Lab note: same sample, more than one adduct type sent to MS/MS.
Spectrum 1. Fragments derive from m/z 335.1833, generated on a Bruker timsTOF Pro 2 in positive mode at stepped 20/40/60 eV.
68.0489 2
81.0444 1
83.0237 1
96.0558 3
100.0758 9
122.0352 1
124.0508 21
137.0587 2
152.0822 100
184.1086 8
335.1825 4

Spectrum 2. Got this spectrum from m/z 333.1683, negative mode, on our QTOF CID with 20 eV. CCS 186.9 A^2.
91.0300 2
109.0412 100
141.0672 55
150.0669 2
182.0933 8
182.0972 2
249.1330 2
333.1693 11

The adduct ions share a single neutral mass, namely 334.1760 from 335.1833 as [M+H]+; 334.1756 from 333.1683 as [M-H]-.
1. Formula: C15H22N6O3
2. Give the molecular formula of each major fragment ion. from the [M+H]+ precursor, 184.1086 C8H14N3O2+; 152.0822 C7H10N3O+; 124.0508 C5H6N3O+; 100.0758 C5H10NO+; 96.0558 C4H6N3+
3. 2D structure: CCc1cc(NC(=O)N2CC(OC)CC2c2nc(C)no2)n(C)n1
